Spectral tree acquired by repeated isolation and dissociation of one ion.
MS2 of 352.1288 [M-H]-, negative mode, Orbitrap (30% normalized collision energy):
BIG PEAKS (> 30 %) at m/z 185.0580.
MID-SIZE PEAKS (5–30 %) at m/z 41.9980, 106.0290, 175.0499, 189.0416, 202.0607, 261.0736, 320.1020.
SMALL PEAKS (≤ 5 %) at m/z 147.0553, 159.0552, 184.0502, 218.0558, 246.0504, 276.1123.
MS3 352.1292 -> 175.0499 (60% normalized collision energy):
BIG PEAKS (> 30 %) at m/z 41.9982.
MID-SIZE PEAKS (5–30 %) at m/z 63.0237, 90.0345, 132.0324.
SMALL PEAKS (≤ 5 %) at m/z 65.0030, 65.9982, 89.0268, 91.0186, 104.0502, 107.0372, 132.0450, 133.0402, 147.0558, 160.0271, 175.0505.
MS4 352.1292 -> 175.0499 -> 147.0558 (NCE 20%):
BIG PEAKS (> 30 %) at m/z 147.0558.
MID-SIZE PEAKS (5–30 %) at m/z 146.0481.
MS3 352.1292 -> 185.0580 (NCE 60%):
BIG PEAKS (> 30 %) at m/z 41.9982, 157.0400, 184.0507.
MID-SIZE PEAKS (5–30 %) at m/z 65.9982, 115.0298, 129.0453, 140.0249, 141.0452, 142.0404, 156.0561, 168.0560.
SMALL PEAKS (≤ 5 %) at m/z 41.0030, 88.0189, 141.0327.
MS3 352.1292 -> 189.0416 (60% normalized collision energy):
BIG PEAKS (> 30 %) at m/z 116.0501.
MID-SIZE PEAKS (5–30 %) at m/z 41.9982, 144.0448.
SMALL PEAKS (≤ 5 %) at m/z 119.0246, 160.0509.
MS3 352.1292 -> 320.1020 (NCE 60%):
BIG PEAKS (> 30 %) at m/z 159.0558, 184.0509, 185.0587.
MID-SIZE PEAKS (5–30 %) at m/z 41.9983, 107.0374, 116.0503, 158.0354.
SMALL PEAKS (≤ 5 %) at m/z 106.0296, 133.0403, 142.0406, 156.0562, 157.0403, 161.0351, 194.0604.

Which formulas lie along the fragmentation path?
C19H18N3O4- -(C10H11NO2)-> C9H7N2O2- -(CO)-> C8H7N2O-
C19H18N3O4- -(CH4O)-> C18H14N3O3-
- Formula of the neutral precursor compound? C19H19N3O4
- Compound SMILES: COC(=O)C(Cc1ccccc1)NC(=O)c1cc(C)nc2onc(C)c12
